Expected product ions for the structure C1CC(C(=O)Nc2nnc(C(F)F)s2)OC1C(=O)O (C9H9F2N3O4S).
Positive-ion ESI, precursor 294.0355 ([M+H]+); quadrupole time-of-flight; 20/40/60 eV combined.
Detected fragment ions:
strong (>30%): 87.0449 [C4H7O2+] 152.0097 202.0253 220.0358 248.0310 [C8H8F2N3O2S+] 294.0362 [C9H10F2N3O4S+]
medium (5-30%): 69.0344 [C4H5O+] 115.0395 [C5H7O3+] 132.0029 [C3H3FN3S+] 177.9886 [C4H2F2N3OS+] 204.0044
